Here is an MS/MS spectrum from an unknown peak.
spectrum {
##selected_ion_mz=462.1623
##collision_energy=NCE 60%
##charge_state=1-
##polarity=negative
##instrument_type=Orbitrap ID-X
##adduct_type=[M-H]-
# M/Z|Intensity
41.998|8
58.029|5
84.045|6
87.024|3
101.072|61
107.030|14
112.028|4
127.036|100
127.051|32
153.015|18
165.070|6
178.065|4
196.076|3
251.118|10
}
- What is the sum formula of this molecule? C26H23F2N3O3
- Annotated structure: CC(NC(=O)Cc1cc(F)cc(F)c1)C(=O)NC1C(=O)N(C)c2ccccc2-c2ccccc21
